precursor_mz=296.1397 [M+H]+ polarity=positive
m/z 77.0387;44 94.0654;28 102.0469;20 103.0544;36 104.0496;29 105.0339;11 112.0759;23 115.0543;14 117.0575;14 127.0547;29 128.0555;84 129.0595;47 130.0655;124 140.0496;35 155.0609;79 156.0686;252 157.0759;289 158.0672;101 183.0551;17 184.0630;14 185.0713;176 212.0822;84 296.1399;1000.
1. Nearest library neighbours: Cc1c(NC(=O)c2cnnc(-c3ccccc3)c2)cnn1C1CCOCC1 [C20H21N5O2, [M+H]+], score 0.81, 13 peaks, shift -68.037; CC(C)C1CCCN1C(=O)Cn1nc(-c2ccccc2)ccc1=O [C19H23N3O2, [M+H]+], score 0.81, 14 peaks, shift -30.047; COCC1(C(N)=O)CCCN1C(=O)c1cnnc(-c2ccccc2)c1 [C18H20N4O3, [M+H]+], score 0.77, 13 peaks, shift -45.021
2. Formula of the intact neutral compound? C17H17N3O2
3. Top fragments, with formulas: 212.0822 C12H10N3O+, 185.0713 C11H9N2O+, 157.0759 C10H9N2+, 156.0686 C10H8N2+, 155.0609 C10H7N2+
4. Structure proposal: O=C(c1cnnc(-c2ccccc2)c1)N1CC(O)C2(CC2)C1
5. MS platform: Bruker timsTOF Pro 2
6. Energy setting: stepped 20/40/60 eV
7. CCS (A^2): 174.9
